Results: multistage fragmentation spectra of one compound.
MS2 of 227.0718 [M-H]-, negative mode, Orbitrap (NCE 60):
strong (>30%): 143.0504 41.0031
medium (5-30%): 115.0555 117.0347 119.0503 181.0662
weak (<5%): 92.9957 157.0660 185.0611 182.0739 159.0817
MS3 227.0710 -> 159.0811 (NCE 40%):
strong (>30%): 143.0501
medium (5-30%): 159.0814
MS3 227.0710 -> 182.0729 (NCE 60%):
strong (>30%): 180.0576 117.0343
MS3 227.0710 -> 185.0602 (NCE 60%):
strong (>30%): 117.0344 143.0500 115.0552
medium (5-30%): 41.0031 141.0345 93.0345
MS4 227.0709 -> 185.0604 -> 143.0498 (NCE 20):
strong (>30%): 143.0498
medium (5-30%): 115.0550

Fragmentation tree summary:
C14H11O3- -(CHO2)-> C13H10O-
C14H11O3- -(C2H2O)-> C12H9O2- -(C2H2O)-> C10H7O-
{"formula": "C14H12O3", "np_class": "Shikimates and Phenylpropanoids / Stilbenoids", "smiles": "Oc1ccc(C=Cc2cc(O)cc(O)c2)cc1", "name": "resveratrol"}
